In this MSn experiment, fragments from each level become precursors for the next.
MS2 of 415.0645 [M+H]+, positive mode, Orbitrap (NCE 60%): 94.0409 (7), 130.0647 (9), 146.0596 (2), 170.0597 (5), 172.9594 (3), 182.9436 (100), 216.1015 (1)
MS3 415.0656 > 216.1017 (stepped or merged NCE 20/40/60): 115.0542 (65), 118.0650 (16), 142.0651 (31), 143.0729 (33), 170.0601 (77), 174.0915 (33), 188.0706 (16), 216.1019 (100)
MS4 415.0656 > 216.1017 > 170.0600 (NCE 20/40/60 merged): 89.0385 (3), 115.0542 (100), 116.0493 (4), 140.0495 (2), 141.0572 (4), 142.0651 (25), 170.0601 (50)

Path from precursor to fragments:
C20H20BrN2O3+ -(C7H6BrNO)-> C13H14NO2+ -(C2H6O)-> C11H8NO+
Formula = C20H19BrN2O3
Class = Benzenoids > Benzene and substituted derivatives
Smiles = CCOC(=O)C(Cc1c[nH]c2ccccc12)NC(=O)c1ccccc1Br
